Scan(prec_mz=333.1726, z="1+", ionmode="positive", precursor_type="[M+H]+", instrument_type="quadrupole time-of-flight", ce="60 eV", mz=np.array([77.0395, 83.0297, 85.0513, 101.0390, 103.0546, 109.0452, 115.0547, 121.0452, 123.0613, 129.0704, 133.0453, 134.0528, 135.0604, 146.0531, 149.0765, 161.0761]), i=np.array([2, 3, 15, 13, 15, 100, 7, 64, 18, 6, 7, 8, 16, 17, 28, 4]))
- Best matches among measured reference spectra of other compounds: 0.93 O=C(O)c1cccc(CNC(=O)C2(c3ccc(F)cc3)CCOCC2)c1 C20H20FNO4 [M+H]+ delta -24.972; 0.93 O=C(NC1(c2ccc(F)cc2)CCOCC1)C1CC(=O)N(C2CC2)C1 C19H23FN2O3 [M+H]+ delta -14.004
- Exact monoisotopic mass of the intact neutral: 332.1649
- Which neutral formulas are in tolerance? C17H21FN4O2 (+1.4 ppm), C20H28S2 (+6.3 ppm), C19H24O5 (+8.9 ppm); 40 CHNOPSFCl formulas within 10 ppm
- Elemental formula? C17H21FN4O2
- Product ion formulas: 149.0765 C10H10F+; 146.0531 C10H7F+; 135.0604 C9H8F+; 123.0613 C8H8F+; 121.0452 C8H6F+; 109.0452 C7H6F+; 103.0546 C8H7+; 85.0513 C2H5N4+
- Key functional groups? amide; benzene ring; aryl fluoride
- Resolved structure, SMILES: CC(C)n1ncnc1NC(=O)C1(c2ccc(F)cc2)CCOCC1
